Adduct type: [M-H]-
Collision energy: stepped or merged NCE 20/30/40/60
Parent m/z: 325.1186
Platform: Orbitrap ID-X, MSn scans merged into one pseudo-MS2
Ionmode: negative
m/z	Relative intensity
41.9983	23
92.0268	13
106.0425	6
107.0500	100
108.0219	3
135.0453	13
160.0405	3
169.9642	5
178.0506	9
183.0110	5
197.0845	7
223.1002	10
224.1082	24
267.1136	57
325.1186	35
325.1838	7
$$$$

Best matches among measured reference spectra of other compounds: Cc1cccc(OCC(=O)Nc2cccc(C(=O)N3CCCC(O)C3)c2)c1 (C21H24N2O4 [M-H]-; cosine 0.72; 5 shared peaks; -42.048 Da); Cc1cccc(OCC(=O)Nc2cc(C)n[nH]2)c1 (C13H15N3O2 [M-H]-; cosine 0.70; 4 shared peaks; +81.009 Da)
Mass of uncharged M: 326.1267
MolecularFormula: C18H18N2O4
MS2 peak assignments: 267.1136 C16H15N2O2-; 224.1082 C15H14NO-; 135.0453 C8H7O2-; 107.0500 C7H7O-; 41.9983 CNO-
Double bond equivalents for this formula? 11
Candidate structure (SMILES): Cc1cccc(OCC(=O)Nc2ccc3c(c2)C(=O)NCCO3)c1
